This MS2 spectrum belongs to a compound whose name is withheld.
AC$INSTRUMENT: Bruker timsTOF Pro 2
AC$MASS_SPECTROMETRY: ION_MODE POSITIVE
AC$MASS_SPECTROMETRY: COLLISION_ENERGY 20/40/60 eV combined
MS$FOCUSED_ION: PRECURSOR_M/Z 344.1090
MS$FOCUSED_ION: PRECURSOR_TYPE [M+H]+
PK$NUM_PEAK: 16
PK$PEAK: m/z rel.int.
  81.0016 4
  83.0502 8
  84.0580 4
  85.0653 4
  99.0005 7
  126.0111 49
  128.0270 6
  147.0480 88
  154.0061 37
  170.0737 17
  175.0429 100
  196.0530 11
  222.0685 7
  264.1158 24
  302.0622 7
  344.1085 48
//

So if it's [M+H]+, the molecule itself is 344.1090 - 1.0073 = 343.1017 Da.
Accurate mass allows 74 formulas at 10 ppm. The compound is C16H22ClNO3S (+2.4 ppm, 6 rings plus double bonds).
The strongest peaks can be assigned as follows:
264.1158 C15H19ClNO+, loss of CH4O2S
196.0530 C10H11ClNO+, loss of C6H12O2S
175.0429 C7H11O3S+, loss of C9H12ClN
170.0737 C9H13ClN+, loss of C7H10O3S
154.0061 C7H5ClNO+, loss of C9H18O2S
147.0480 C6H11O2S+, loss of C10H12ClNO
126.0111 C6H5ClN+, loss of C10H18O3S
Assign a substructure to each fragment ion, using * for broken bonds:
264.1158 *CC1(CC(=O)N(c2ccc(Cl)cc2)C(C)C)CC1
196.0530 *C(=O)N(c1ccc(Cl)cc1)C(C)C
175.0429 *C(=O)CC1(CS(C)(=O)=O)CC1
170.0737 *N(c1ccc(Cl)cc1)C(C)C
The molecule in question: N-(4-chlorophenyl)-2-[1-(methanesulfonylmethyl)cyclopropyl]-N-(propan-2-yl)acetamide (C16H22ClNO3S), SMILES CC(C)N(C(=O)CC1(CS(C)(=O)=O)CC1)c1ccc(Cl)cc1.
